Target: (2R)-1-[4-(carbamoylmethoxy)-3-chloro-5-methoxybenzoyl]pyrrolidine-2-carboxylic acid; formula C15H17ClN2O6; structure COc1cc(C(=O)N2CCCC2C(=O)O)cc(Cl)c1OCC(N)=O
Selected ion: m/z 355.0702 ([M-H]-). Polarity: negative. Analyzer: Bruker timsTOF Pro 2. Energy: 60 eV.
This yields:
ProductMz rel. int.
===================
203.0581  999
202.0747  875
106.0298  461
239.0357  387
107.0139  311
155.9985  268
237.0195  189
135.0086  158
141.9837  153
202.0506  146
175.0637  138
229.0628  131
Ion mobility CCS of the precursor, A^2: 178.6
